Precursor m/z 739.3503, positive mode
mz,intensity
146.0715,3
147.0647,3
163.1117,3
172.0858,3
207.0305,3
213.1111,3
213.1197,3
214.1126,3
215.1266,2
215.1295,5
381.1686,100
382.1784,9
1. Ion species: [2M+Na]+
2. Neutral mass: 358.1805
3. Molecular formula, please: C19H23FN4O2
4. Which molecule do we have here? 6-[1-(2-ethoxy-3-fluorobenzoyl)pyrrolidin-2-yl]-N,N-dimethylpyridazin-3-amine
5. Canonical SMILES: CCOc1c(F)cccc1C(=O)N1CCCC1c1ccc(N(C)C)nn1
6. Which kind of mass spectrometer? Bruker timsTOF Pro 2
7. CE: 60 eV
8. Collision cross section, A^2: 253.0
